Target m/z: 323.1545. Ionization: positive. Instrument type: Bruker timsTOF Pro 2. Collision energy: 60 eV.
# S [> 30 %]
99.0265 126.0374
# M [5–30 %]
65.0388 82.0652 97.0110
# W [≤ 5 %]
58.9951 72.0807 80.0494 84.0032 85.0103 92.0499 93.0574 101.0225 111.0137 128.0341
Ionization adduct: [M+H]+
What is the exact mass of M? 322.1463
Assign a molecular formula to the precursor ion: C15H23N4O2S+
Interpreted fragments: 126.0374 C6H8NS+; 97.0110 C5H5S+; 65.0388 C5H5+
Fragment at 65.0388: C5H5+
Loss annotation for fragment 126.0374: C9H15N3O2
Formula: C15H22N4O2S
What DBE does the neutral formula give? 7
Groups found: lactam, urea, thiazole
Annotated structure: CCc1cnc(CNC(=O)NCC2CC(=O)N(C3CC3)C2)s1
